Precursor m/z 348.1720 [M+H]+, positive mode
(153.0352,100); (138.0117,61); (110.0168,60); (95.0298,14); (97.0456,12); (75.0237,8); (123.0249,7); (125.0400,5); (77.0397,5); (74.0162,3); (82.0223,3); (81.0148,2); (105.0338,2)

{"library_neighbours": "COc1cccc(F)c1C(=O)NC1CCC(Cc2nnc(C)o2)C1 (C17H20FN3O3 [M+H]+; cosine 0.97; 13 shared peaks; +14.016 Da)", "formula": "C18H22FN3O3", "fragments": "153.0352 C8H6FO2+, 125.0400 C7H6FO+, 123.0249 C7H4FO+, 97.0456 C6H6F+, 95.0298 C6H4F+", "smiles": "COCC1CN(C(=O)c2c(F)cccc2OC)CC1c1cnn(C)c1", "instrument": "Bruker timsTOF Pro 2", "collision_energy": "60 eV", "ccs": "180.9"}
